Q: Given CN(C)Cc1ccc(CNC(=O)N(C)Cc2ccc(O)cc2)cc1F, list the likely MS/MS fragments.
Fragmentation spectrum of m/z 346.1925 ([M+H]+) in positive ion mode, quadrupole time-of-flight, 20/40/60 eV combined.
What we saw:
dominant [above 30% of base peak]: 107.050	109.045	138.072	195.094	346.193 | intermediate [5-30%]: 77.039	111.061	118.066	301.135
Ion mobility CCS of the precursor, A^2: 172.1
